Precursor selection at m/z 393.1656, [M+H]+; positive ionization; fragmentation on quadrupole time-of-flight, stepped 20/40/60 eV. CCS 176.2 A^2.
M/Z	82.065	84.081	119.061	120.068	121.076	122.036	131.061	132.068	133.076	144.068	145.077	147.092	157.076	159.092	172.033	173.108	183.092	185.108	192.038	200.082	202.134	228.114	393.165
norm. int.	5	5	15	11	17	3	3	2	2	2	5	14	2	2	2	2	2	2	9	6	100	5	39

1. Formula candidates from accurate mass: C18H19F3N6O (+2.8 ppm), C12H22ClFN10O2 (-4.2 ppm), C13H25F4N4O3P (-4.4 ppm), C15H25F5N2O2S (+6.7 ppm), C12H24ClF3N6O3 (+8.3 ppm); 129 CHNOPSFCl formulas within 10 ppm
2. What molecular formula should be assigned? C18H19F3N6O
3. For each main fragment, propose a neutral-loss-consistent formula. 202.134 C12H16N3+, 147.092 C9H11N2+, 119.061 C7H7N2+
4. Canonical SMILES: O=C(Nc1cnn(CC(F)(F)F)c1)N1CCC(c2c[nH]c3ncccc23)CC1
